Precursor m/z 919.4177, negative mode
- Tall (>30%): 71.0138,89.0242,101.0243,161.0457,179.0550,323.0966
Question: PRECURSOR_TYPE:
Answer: [M+HCOO]-
Question: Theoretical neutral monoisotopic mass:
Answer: 874.4198
Question: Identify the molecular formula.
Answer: C42H66O19
Question: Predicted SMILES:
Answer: COC1C(O)C(OC2CCC3(C)C(CCC4C3CCC35COC6(COC(=O)C6)C3CCC45O)C2)OC(C)C1OC1OC(CO)C(OC2OC(CO)C(O)C(O)C2O)C(O)C1O
Question: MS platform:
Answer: Orbitrap ID-X
Question: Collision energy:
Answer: NCE 20%
